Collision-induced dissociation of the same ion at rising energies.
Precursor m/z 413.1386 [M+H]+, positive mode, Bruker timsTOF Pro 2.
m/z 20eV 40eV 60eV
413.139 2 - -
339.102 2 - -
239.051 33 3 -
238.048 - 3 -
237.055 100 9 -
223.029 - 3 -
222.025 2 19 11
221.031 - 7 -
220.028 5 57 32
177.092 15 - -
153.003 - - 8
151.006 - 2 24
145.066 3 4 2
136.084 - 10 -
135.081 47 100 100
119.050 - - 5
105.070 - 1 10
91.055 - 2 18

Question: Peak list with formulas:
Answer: 220.028 C10H7ClN3O+; 177.092 C11H13O2+; 135.081 C9H11O+; 91.055 C7H7+
Question: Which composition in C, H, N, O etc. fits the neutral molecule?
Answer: C21H21ClN4O3
Question: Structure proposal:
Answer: COC(=O)CC(NC(=O)c1nc(C)n(-c2ccc(Cl)cc2)n1)c1ccc(C)cc1
